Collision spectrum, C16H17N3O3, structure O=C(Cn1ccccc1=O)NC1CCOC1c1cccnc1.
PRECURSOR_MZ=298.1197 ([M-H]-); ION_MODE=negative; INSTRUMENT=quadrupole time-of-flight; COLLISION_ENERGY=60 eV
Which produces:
78.034 9
92.014 7
93.019 9
94.029 100
108.045 30
